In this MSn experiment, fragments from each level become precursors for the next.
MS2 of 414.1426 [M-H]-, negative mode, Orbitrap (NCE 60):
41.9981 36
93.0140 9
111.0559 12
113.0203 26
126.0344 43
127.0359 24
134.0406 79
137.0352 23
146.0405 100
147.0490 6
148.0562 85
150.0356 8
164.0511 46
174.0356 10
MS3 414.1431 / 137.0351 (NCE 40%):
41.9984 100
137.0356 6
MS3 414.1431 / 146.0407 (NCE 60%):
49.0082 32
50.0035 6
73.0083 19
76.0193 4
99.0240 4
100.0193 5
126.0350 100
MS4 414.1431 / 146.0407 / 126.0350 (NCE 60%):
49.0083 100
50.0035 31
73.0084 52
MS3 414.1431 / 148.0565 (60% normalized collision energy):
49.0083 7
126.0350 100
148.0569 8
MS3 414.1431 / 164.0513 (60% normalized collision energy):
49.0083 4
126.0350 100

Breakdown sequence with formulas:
C22H19F3N3O2-, minus C16H14F3N gives C6H5N2O2-
C22H19F3N3O2-, minus C13H14F2N2O2 gives C9H5FN-, minus FH gives C9H4N-
C22H19F3N3O2-, minus C13H12F2N2O2 gives C9H7FN-
C22H19F3N3O2-, minus C13H12F2N2O gives C9H7FNO-
Q: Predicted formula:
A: C22H20F3N3O2
Q: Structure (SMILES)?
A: O=C(Cc1c[nH]c2ccc(F)cc12)NC1CCCN(Cc2ccc(F)cc2F)C1=O
